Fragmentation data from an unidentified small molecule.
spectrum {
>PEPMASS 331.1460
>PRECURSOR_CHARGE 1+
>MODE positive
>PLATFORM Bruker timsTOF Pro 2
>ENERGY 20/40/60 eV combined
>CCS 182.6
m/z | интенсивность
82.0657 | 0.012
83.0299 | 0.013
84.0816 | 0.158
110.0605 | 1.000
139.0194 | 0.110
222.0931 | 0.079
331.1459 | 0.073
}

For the [M+H]+ case the neutral comes to 331.1460 - 1.0073 = 330.1387 Da.
Taking C18H19FN2O3 from the 59 candidates at 10 ppm (+2.3 ppm error, RDBE 10).
Sub-formulas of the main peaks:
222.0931 C12H13FNO2+, loss of C6H7NO
139.0194 C7H4FO2+, loss of C11H16N2O
110.0605 C6H8NO+, loss of C12H12FNO2
84.0816 C5H10N+, loss of C13H10FNO3; tetrahydropyridinium (piperidine type)
Final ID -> Cc1cnccc1OC1CCN(C(=O)c2c(O)cccc2F)CC1 | C18H19FN2O3
